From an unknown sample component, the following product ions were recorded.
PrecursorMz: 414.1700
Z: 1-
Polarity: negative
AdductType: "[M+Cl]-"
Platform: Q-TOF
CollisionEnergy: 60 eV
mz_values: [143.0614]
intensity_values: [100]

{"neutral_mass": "379.2008", "formula": "C21H25N5O2", "rdbe": "12", "groups": "amide, alcohol, benzene ring, imidazole", "smiles": "Cn1cncc1CC(=O)NC1CC(Cn2ccnc2-c2ccccc2)CC1O"}
